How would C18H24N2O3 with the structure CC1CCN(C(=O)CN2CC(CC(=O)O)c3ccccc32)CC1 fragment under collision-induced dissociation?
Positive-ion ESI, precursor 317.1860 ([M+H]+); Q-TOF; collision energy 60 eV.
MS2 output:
strong (>30%): 118.065 [C8H8N+] 130.066 [C9H8N+] 144.081 [C10H10N+]
medium (5-30%): 91.055 [C7H7+] 115.054 [C9H7+] 117.066 127.054 [C10H7+] 132.080 [C9H10N+] 143.073 [C10H9N+] 148.076 [C9H10NO+] 154.066 [C11H8N+] 190.086 [C11H12NO2+]
weak (<5%): 77.039 [C6H5+] 103.054 [C8H7+] 106.065 [C7H8N+] 142.065 [C10H8N+] 146.095 172.076 [C11H10NO+]
CCS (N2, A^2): 177.4
